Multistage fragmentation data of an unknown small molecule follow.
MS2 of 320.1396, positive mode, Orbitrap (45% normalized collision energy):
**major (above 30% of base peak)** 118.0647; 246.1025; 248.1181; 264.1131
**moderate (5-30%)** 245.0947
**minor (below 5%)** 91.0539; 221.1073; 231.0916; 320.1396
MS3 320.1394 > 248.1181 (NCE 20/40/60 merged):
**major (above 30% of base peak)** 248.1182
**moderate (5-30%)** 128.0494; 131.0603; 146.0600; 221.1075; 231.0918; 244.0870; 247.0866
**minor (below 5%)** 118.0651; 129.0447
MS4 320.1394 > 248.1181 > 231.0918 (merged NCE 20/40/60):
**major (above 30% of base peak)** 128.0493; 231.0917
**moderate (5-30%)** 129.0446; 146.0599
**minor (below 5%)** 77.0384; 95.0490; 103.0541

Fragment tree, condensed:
C19H18N3O2+ -(C3H4O2)-> C16H14N3+ -(H3N)-> C16H11N2+
adduct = [M+H]+
formula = C19H17N3O2
name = ethyl 4-(2,3-dihydro-1H-indol-1-yl)quinazoline-2-carboxylate
smiles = CCOC(=O)c1nc(N2CCc3ccccc32)c2ccccc2n1
